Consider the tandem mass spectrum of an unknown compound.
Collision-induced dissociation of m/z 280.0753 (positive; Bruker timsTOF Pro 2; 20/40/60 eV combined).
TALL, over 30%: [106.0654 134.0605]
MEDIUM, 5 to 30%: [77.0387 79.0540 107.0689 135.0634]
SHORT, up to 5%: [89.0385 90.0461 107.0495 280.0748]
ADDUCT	[M+H]+
FORMULA	C12H13N3O3S
SMILES	CS(=O)(=O)c1nccn1Cc1ccc(C(N)=O)cc1
